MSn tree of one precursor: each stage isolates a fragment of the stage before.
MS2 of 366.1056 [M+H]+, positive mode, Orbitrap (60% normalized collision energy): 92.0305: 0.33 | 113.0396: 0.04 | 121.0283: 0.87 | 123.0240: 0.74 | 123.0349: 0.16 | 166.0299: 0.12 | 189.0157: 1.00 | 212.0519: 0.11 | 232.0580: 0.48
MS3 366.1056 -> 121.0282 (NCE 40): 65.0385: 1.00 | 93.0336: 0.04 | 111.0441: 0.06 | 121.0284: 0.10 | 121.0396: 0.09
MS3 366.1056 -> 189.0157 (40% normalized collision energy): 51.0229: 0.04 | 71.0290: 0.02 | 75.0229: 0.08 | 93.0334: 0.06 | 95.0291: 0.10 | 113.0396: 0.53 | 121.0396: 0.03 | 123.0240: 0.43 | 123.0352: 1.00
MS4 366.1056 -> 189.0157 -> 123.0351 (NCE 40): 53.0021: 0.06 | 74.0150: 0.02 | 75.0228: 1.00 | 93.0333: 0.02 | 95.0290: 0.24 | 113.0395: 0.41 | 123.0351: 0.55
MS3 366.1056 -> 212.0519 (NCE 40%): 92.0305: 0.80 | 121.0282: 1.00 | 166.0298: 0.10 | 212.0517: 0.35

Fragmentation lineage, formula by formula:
C17H15F3N3O3+ -(C10H10F3N3O)-> C7H5O2+
C17H15F3N3O3+ -(C9H11N3O)-> C8H4F3O2+
C17H15F3N3O3+ -(C7H7FN2O)-> C10H8F2NO2+
MolecularFormula: C17H14F3N3O3
Compound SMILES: O=C(NCCn1cc(-c2ccco2)cn1)c1ccccc1OC(F)(F)F
